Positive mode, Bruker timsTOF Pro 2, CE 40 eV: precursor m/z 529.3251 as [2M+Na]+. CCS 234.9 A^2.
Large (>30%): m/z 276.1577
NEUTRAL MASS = 253.1678
FORMULA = C14H23NO3
FRAGMENTS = 276.1577 C14H23NNaO3+
